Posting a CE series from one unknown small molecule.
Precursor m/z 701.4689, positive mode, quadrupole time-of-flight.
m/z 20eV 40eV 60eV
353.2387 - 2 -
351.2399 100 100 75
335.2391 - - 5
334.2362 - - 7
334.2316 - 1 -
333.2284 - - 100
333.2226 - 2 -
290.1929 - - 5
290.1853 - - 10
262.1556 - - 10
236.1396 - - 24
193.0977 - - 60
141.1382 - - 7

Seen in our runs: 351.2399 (C18H31N4O3+) tops the low-energy scan, 333.2284 (C18H29N4O2+) tops the high-energy scan.
ADDUCT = [2M+H]+
FRAGMENTS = 351.2399 C18H31N4O3+; 333.2284 C18H29N4O2+; 290.1853 C16H24N3O2+; 262.1556 C14H20N3O2+; 236.1396 C12H18N3O2+; 193.0977 C10H13N2O2+
FORMULA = C18H30N4O3
SMILES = CC1Cc2c(C(=O)N3CCN(CC(C)(C)O)CC3)nn(C)c2C(C)O1
